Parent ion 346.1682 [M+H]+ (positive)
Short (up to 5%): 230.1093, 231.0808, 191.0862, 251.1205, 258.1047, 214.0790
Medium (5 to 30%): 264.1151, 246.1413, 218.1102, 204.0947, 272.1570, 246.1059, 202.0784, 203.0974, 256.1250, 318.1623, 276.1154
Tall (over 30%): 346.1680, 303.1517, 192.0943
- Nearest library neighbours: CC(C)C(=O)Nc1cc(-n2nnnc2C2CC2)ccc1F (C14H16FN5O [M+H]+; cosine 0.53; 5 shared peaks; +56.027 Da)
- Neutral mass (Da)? 345.1601
- Possible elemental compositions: C17H20FN5O2 (+2.4 ppm), C13H28FNO6S (-3.5 ppm), C22H20FN3 (-9.3 ppm), C16H28ClN3OS (-9.4 ppm), C19H23NO5 (+9.6 ppm); 49 CHNOPSFCl formulas within 10 ppm
- Which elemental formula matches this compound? C17H20FN5O2
- Which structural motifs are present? amide; benzene ring; aryl fluoride
- Name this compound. N-[5-(5-cyclopropyl-1H-1,2,3,4-tetrazol-1-yl)-2-fluorophenyl]-2-(cyclopropylmethoxy)propanamide
- Connectivity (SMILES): CC(OCC1CC1)C(=O)Nc1cc(-n2nnnc2C2CC2)ccc1F
- Instrument: Bruker timsTOF Pro 2
- Which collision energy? 20 eV
- CCS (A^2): 187.8
